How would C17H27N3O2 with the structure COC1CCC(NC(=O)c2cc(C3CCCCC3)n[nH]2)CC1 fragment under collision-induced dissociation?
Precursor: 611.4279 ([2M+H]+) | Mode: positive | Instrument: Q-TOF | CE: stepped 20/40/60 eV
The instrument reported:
strong (>30%): 177.103 [C10H13N2O+] 306.218 [C17H28N3O2+]
medium (5-30%): 81.070 [C6H9+] 194.129 [C10H16N3O+] 274.192 [C16H24N3O+]
weak (<5%): 113.097 [C7H13O+]
